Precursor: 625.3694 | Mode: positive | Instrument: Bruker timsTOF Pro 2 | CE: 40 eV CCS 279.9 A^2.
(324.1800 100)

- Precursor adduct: [2M+Na]+
- Monoisotopic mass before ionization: 301.1903
- Composition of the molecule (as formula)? C16H23N5O
- Which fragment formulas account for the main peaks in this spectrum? 324.1800 C16H23N5NaO+
